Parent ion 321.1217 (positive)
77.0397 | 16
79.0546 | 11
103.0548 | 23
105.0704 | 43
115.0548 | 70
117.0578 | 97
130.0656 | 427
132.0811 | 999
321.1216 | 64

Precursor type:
[M+H]+
Which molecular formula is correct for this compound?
C17H15F3N2O
MS2 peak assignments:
132.0811 C9H10N+; 130.0656 C9H8N+; 117.0578 C8H7N+
Which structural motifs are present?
amide, secondary amine, benzene ring, trifluoromethyl
Resolved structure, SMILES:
O=C(Nc1cccc(C(F)(F)F)c1)C1Cc2ccccc2CN1
Which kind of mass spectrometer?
Bruker timsTOF Pro 2
Which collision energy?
20/40/60 eV combined
Collision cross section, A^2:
173.8
